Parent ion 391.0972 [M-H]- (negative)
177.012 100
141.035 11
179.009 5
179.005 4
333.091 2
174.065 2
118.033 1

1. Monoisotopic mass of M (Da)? 392.1040
2. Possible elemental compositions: C18H17F5O4 (-0.6 ppm), C21H17ClN4O2 (+1.2 ppm), C13H23F3N2O4S2 (-1.7 ppm); 179 CHNOPSFCl formulas within 10 ppm
3. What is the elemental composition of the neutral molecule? C21H17ClN4O2
4. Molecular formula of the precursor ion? C21H16ClN4O2-
5. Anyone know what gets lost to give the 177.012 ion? C11H10N4O
6. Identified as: 2-[(4-chloronaphthalen-1-yl)oxy]-N-[3-(4-methyl-4H-1,2,4-triazol-3-yl)phenyl]acetamide
7. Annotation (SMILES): c1ccc(NC(=O)COc2ccc(Cl)c3ccccc23)cc1-c1nncn1C
8. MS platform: Bruker timsTOF Pro 2
9. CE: 60 eV
10. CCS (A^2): 198.6
